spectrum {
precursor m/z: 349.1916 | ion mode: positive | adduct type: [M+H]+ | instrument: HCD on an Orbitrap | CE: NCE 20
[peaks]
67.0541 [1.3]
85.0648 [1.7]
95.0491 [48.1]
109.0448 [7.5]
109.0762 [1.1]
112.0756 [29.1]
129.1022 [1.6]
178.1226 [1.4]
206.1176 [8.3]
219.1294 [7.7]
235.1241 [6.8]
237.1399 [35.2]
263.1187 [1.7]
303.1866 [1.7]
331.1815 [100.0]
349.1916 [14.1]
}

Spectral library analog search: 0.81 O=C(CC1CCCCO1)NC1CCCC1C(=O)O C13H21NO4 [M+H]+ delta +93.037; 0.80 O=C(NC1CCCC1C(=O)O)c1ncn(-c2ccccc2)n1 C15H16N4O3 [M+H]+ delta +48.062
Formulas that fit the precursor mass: C15H24N8S (-0.4 ppm), C15H29F4O2P (+0.6 ppm), C19H25FN2O3 (-1.7 ppm), C20H29O3P (-3.2 ppm), C17H25ClN6 (+4.0 ppm); 22 CHNOPSFCl formulas within 5 ppm
Deduce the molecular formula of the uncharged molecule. C19H25FN2O3
Which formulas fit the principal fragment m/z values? 331.1815 C19H24FN2O2+, 237.1399 C13H18FN2O+, 235.1241 C13H16FN2O+, 219.1294 C13H16FN2+, 206.1176 C12H16NO2+, 112.0756 C6H10NO+, 109.0448 C7H6F+, 95.0491 C6H7O+
Any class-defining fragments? 109.0448 = fluorobenzyl
Proper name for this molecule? N-[(4-fluorophenyl)methyl]-1-(1-hydroxycyclopentanecarbonyl)piperidine-4-carboxamide
Enter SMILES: O=C(NCc1ccc(F)cc1)C1CCN(C(=O)C2(O)CCCC2)CC1
